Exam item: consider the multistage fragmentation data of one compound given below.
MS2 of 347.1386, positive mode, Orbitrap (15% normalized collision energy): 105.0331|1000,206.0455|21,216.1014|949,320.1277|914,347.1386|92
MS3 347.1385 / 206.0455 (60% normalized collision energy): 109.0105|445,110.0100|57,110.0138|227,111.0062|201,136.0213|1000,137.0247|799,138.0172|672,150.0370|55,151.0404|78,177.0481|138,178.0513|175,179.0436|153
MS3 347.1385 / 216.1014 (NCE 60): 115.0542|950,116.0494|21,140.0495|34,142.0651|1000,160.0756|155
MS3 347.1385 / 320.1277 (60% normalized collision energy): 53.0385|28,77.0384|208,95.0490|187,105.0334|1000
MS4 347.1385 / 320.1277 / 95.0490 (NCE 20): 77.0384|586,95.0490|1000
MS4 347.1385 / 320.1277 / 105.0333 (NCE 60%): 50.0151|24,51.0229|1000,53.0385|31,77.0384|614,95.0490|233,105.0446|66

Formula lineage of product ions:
C21H19N2O3+, minus C8H5NO gives C13H14NO2+
C21H19N2O3+, minus CHN gives C20H18NO3+, minus C13H13NO2 gives C7H5O+
ADDUCT: [M+H]+
FORMULA: C21H18N2O3
SMILES: C(#N)C1(CC(=O)OCC)c2ccccc2C=CN1C(=O)c1ccccc1
